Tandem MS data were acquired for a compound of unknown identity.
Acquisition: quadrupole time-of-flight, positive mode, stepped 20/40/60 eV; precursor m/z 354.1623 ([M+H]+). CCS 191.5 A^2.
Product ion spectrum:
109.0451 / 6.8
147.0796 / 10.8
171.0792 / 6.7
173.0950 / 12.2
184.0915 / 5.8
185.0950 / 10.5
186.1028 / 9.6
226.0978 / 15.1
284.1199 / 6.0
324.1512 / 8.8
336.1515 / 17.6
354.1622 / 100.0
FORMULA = C20H20FN3O2
SMILES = [nH]1c(C2CCCO2)nc2cc(NC(=O)CCc3ccc(F)cc3)ccc12
NAME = 3-(4-fluorophenyl)-N-[2-(oxolan-2-yl)-1H-1,3-benzodiazol-5-yl]propanamide
